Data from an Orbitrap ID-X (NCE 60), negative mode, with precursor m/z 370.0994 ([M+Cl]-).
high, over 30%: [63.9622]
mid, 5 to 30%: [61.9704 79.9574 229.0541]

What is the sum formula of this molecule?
C16H21N3O3S
Main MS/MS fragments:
79.9574 O3S-; 63.9622 O2S-; 61.9704 NOS-
Output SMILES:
Cc1cccc(CS(=O)(=O)Nc2cnn(C3CCOCC3)c2)c1
